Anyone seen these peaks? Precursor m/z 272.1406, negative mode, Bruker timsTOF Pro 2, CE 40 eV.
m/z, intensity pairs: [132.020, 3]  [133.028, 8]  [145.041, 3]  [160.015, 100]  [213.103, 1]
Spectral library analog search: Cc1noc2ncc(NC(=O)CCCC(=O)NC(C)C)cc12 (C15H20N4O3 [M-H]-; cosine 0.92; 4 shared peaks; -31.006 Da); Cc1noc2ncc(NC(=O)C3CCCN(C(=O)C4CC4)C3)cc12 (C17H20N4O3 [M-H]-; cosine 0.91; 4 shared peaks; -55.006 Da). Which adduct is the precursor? [M-H]-. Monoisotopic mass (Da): 273.1477. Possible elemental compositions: C15H19N3O2 (+0.5 ppm), C13H24NO3P (-5.5 ppm), C14H24ClNO2 (-6.2 ppm), C13H18F3N3 (+9.5 ppm); 13 CHNOPSFCl formulas within 10 ppm. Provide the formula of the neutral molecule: C15H19N3O2. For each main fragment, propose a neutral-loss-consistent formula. 160.015 C7H2N3O2-. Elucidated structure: Cc1noc2ncc(NC(=O)CCC3CCCC3)cc12.
